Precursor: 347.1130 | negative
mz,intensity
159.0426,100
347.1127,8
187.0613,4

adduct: [M-H]-
candidate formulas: C19H19ClF2N2 (-0.6 ppm), C12H13FN10O2 (-1.2 ppm), C17H15F3N4O (+1.4 ppm), C11H26ClFN4OS2 (-5.1 ppm), C14H21F5O2S (+5.8 ppm); 91 CHNOPSFCl formulas within 10 ppm
formula: C17H15F3N4O
fragments: 187.0613 C9H7N4O-; 159.0426 C8H6F3-
smiles: N(CCc1nnc2ccccn12)C(=O)Cc1cccc(C(F)(F)F)c1
instrument: Bruker timsTOF Pro 2
collision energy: 20/40/60 eV combined
ccs: 180.3
